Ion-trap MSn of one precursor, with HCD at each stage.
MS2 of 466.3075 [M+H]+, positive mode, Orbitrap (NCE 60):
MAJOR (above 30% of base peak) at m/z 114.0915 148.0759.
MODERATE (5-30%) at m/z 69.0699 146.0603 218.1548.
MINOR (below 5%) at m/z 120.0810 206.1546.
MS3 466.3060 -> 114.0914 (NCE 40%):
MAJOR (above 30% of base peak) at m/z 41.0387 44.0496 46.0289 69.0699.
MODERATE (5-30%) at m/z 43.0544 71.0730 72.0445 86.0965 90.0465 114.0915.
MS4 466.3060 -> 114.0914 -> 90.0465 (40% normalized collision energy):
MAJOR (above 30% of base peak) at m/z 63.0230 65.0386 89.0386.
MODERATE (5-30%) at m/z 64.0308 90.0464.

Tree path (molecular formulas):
C28H40N3O3+ -(C22H28N2O2)-> C6H12NO+
{"formula": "C28H39N3O3", "class": "Phenylpiperidines", "smiles": "CC(C)C(CN1CCC(C)(c2cccc(O)c2)C(C)C1)NC(=O)C1Cc2ccc(O)cc2CN1", "name": "JDTic"}
